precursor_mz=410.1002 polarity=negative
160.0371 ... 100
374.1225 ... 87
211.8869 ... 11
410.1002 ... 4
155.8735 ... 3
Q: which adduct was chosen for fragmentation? [M+Cl]-
Candidate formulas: C18H16F3N5O (+0.3 ppm), C14H21F4NO6 (+0.8 ppm), C18H24F3NS2 (+1.5 ppm), C23H21NO2S (+4.0 ppm); 49 CHNOPSFCl formulas within 5 ppm
Which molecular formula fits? C18H16F3N5O
Give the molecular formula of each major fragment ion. 374.1225 C18H15F3N5O-, 160.0371 C7H5F3N-
What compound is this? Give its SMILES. n1c(-c2cccnc2)cc(CNC(=O)Nc2ccc(C(F)(F)F)cc2)n1C
Instrument: Orbitrap ID-X
CE: NCE 20%
